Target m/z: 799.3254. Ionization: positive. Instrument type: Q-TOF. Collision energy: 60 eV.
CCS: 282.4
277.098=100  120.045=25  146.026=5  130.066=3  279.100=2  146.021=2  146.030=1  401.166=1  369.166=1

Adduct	[2M+H]+
Formula	C24H21N3O3
Smiles	COc1ccccc1NC(=O)c1ccc(NC(=O)Cc2c[nH]c3ccccc23)cc1
